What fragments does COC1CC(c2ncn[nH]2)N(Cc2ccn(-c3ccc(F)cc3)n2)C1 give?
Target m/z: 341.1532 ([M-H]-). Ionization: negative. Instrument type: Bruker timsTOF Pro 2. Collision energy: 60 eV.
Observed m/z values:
+++ [> 30 %]: 110.0415; 81.0337
++ [5–30 %]: 161.0526; 94.0412; 133.0532; 118.0395; 118.0416; 122.0365; 120.0549; 134.0428
+ [≤ 5 %]: 133.0619; 133.0653
CCS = 189.2
